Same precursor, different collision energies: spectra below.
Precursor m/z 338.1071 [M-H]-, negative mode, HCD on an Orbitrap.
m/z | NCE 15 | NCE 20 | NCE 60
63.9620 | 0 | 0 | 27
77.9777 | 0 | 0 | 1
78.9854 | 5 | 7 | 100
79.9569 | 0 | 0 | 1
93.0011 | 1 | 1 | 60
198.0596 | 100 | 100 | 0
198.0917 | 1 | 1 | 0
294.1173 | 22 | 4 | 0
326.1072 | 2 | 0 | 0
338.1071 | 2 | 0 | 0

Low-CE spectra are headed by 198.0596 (C9H12NO2S-); high-CE spectra are headed by 78.9854 (CH3O2S-).
Fragments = 294.1173 C15H20NO3S-, 198.0596 C9H12NO2S-, 93.0011 C2H5O2S-, 78.9854 CH3O2S-, 63.9620 O2S-
Formula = C16H21NO5S
Smiles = CS(=O)(=O)CCc1ccc(NC(=O)C2(C(=O)O)CCCC2)cc1
